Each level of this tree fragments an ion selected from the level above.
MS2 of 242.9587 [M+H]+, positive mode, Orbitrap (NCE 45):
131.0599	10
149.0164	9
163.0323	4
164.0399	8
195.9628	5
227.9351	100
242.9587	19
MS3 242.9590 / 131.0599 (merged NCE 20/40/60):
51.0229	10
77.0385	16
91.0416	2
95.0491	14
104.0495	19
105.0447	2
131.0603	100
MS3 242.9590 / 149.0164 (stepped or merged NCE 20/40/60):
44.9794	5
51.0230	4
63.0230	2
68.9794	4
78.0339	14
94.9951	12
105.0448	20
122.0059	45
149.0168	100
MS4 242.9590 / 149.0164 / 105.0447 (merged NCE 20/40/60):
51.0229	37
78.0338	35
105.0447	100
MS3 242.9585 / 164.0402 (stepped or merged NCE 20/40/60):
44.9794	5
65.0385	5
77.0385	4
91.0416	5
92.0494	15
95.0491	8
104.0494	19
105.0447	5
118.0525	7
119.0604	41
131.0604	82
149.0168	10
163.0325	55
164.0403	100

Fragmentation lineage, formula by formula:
C8H8BrN2S+, minus CH3Br gives C7H5N2S+, minus CS gives C6H5N2+
C8H8BrN2S+, minus Br gives C8H8N2S+
Elemental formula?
C8H7BrN2S
Compound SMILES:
CSc1nc2ccc(Br)cc2[nH]1
